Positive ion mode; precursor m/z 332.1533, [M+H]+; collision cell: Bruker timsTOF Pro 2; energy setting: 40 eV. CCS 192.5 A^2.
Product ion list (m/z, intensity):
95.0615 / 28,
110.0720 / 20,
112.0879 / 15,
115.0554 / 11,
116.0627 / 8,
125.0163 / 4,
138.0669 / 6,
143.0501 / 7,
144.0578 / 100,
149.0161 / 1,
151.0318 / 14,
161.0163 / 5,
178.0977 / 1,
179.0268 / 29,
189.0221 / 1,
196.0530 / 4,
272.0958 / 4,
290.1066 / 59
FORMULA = C18H22ClN3O
SMILES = Cc1nn(C(C)C)c(C)c1NC(=O)C1CC1c1cccc(Cl)c1
